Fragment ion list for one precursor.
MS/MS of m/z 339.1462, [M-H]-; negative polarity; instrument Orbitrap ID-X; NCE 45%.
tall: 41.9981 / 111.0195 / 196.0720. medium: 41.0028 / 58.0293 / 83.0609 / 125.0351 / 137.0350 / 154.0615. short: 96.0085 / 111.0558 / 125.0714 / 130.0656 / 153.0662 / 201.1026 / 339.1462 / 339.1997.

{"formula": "C18H20N4O3", "groups": "amide, imide, urea, benzene ring, indole, piperazine", "smiles": "C1C2C(=O)NC(=O)N2CCN1C(=O)CCc1c[nH]c2ccc(C)cc12"}
